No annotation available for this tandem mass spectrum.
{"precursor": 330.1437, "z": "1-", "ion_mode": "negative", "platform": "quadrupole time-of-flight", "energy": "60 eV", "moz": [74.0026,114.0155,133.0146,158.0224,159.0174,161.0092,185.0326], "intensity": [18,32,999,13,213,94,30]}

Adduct [M-H]- -> M = 330.1437 + 1.0073 = 331.1510 Da
Formula: C15H20F3N3O2, +0.6 ppm, RDBE 6 (one of 43 candidates at 10 ppm).
Given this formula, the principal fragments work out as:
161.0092 C6H2F3NO-, loss of C9H17N2O
159.0174 C6H2F3N2-, loss of C9H17NO2
133.0146 C5H2F3N-, loss of C10H17N2O2
114.0155 C5H2F2N-, loss of C10H17FN2O2
Give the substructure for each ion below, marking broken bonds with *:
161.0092 *C(=O)c1c[nH]c(C(F)(F)F)c1
133.0146 *c1c[nH]c(C(F)(F)F)c1
Hit: 3-(2-methylpropyl)-4-[5-(trifluoromethyl)-1H-pyrrole-3-carbonyl]-1,4-diazepan-2-one, C15H20F3N3O2, C1CCNC(=O)C(CC(C)C)N1C(=O)c1c[nH]c(C(F)(F)F)c1
